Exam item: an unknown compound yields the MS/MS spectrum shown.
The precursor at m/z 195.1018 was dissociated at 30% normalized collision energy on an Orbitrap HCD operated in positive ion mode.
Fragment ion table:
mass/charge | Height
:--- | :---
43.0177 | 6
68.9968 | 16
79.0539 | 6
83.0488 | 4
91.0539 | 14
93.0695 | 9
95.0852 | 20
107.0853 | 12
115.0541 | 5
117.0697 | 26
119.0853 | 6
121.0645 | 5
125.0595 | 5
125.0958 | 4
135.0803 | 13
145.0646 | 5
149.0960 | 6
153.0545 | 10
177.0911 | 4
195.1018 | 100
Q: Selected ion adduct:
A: [M+H]+
Q: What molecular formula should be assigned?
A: C11H14O3
Q: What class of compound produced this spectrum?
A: Organoheterocyclic compounds > Pyrans > Pyranones and derivatives
Q: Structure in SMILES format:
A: CCC=Cc1c(OC)cc(=O)oc1C
